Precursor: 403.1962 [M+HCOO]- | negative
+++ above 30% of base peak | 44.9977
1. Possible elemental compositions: C17H25F3N4O (-0.1 ppm), C12H23FN10O2 (-2.7 ppm), C14H26F4N4O2 (-3.3 ppm), C14H26N6O5 (+4.3 ppm); 25 CHNOPSFCl formulas within 5 ppm
2. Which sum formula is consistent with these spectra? C17H25F3N4O
3. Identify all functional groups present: tertiary amine; urea; benzene ring; piperazine; trifluoromethyl
4. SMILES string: CC(CN1CCN(C)CC1)NC(=O)NCc1cccc(C(F)(F)F)c1
5. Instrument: Orbitrap ID-X
6. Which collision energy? NCE 20
